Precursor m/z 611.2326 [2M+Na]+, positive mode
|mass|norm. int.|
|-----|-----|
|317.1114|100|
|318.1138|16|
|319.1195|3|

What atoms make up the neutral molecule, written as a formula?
C14H18N2O5
Annotate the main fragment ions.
317.1114 C14H18N2NaO5+
What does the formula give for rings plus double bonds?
7
Which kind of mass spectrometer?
Bruker timsTOF Pro 2
Which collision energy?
20 eV
Collision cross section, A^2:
240.1
